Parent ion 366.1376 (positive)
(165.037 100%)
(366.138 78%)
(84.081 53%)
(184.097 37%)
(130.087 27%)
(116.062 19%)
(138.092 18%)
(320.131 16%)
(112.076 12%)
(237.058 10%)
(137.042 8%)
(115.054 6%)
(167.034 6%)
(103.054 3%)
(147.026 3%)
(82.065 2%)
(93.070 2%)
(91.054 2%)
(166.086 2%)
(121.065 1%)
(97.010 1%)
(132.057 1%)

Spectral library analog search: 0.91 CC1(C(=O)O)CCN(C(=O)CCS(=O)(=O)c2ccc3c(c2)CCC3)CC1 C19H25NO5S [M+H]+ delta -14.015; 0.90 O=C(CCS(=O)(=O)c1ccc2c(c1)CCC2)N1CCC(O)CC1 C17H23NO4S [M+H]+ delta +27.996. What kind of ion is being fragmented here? [M+H]+. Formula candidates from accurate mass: C18H23NO5S (+1.7 ppm), C13H18F3N5O4 (-2.1 ppm), C13H23F4NO4S (+5.3 ppm), C19H24FNOS2 (+5.4 ppm), C18H20FNO6 (+7.8 ppm); 87 CHNOPSFCl formulas within 10 ppm. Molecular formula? C18H23NO5S. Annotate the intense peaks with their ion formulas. 184.097 C9H14NO3+, 165.037 C9H9OS+, 130.087 C6H12NO2+, 116.062 C9H8+, 84.081 C5H10N+. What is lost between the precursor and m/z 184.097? C9H10O2S. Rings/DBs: 8. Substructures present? carboxylic acid, amide, sulfone, benzene ring, pyrrolidine. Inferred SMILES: CC1(C(=O)O)CCN(C(=O)CCS(=O)(=O)c2ccc3c(c2)CCC3)C1. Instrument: Bruker timsTOF Pro 2. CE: 20/40/60 eV combined. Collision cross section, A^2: 190.2.
